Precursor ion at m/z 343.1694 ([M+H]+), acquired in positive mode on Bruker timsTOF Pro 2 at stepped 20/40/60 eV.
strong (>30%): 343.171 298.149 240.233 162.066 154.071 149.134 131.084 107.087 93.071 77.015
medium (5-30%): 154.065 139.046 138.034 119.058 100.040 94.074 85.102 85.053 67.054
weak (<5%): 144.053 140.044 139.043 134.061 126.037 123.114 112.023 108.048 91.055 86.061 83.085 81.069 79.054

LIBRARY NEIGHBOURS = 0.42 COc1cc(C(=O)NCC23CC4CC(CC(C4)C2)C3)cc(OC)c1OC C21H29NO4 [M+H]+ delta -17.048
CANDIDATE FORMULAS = C16H26N2O4S (+2.3 ppm), C18H28Cl2N2 (-2.4 ppm), C16H29ClF2OS (+7.5 ppm); 56 CHNOPSFCl formulas within 10 ppm
FORMULA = C16H26N2O4S
FRAGMENTS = 298.149 C15H24NO3S+, 149.134 C11H17+, 100.040 C4H6NO2+, 93.071 C7H9+, 85.053 C4H7NO+
NEUTRAL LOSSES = CH3NO (formamide (or NH3 + CO)) to 298.149
SMILES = NC(=O)C1CN(S(=O)(=O)CC2C3CC4CC(C3)CC2C4)CCO1
